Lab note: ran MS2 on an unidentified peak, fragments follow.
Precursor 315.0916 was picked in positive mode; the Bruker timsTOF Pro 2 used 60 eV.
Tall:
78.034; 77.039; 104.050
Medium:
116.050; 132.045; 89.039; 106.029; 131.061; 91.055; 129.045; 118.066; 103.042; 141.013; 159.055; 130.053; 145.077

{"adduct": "[M+H]+", "precursor_ion": "C15H15N4O2S+", "fragments": "159.055 C9H7N2O+, 141.013 C5H5N2OS+, 131.061 C8H7N2+, 130.053 C8H6N2+, 129.045 C8H5N2+", "formula": "C15H14N4O2S", "groups": "amide; pyridine; thiazole", "smiles": "c1(C)cnc(NC(=O)c2cc(C3CC3)nc3onc(C)c23)s1"}
